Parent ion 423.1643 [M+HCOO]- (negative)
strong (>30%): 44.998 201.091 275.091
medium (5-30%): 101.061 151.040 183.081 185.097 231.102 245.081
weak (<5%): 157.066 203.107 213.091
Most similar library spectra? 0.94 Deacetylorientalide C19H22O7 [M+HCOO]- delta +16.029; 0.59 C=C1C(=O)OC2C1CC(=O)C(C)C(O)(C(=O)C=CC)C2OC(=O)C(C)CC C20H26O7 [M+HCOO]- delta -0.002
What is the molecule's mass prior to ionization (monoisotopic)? 378.1679
Predicted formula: C20H26O7
Give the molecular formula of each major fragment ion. 275.091 C15H15O5-; 245.081 C14H13O4-; 231.102 C14H15O3-; 203.107 C13H15O2-; 201.091 C13H13O2-; 185.097 C13H13O-; 101.061 C5H9O2-; 44.998 CHO2-
What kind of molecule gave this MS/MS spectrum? Terpene lactones
Biosynthetic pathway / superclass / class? Terpenoids; Sesquiterpenoids
Identify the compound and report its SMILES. C=C1C(=O)OC2C=C(CO)CCC=C(C=O)C(O)C(OC(=O)C(C)CC)C12
Occurs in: Lecocarpus pinnatifidus, Acanthospermum hispidum
Instrument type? Orbitrap ID-X
Energy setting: NCE 20%
